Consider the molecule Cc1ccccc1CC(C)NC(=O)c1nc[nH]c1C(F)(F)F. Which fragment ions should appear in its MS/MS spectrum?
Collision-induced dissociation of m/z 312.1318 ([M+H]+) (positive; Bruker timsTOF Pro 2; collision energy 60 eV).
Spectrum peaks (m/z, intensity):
```text
105.0704|999
79.0548|193
163.0117|188
77.0392|187
103.0547|148
143.0057|92
115.9947|88
135.0168|70
```
